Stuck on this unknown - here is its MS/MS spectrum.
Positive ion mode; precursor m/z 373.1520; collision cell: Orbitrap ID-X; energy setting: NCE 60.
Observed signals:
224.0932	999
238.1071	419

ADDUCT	[M+Na]+
FORMULA	C21H22N2O3
SMILES	C(=O)(C1CC1)N1CCCc2ccc(NC(=O)COc3ccccc3)cc21
